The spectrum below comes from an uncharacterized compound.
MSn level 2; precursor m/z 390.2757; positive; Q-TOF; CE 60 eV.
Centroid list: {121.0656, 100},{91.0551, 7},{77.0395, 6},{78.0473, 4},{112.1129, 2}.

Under [M+H]+, neutral M equals 390.2757 - 1.0073 = 389.2684 Da.
Of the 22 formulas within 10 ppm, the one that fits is C22H35N3O3 (+1.5 ppm, RDBE 7).
Can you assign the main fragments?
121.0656 C8H9O+, loss of C14H27N3O2; methoxybenzyl
91.0551 C7H7+, loss of C15H29N3O3; benzyl/tropylium
78.0473 C6H6+, loss of C16H30N3O3
77.0395 C6H5+, loss of C16H31N3O3; phenyl
Fragment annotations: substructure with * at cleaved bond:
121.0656 *Cc1ccc(OC)cc1
91.0551 *Cc1ccc(*)cc1
78.0473 *c1ccc(*)cc1
77.0395 *c1ccc(*)cc1
Identified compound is 2-(2-hydroxypropan-2-yl)-N-({1-[(4-methoxyphenyl)methyl]piperidin-4-yl}methyl)pyrrolidine-1-carboxamide; C22H35N3O3; O(C)c1ccc(CN2CCC(CNC(=O)N3CCCC3C(C)(C)O)CC2)cc1
